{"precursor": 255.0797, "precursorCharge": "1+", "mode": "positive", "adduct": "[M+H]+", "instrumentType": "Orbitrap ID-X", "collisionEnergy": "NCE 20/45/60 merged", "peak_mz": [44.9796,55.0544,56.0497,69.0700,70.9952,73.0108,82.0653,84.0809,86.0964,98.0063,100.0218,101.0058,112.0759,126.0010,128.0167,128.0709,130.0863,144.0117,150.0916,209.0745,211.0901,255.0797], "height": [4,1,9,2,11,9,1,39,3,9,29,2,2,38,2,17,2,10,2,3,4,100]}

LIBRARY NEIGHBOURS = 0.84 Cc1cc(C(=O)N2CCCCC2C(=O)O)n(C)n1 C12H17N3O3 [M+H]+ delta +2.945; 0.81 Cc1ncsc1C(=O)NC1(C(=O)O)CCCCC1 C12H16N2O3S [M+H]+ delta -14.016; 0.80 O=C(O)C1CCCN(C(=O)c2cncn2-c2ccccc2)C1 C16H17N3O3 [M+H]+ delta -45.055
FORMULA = C11H14N2O3S
FRAGMENTS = 128.0709 C6H10NO2+; 126.0010 C5H4NOS+; 100.0218 C4H6NS+; 98.0063 C4H4NS+; 84.0809 C5H10N+
DIAGNOSTIC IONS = 84.0809 = tetrahydropyridinium (piperidine type)
GROUPS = carboxylic acid; amide; piperidine; thiazole
SMILES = Cc1ncsc1C(=O)N1CCCCC1C(=O)O
